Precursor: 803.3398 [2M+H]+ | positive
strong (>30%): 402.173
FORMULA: C23H20FN5O
INSTRUMENT: Bruker timsTOF Pro 2
COLLISION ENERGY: 20 eV
CCS: 281.5
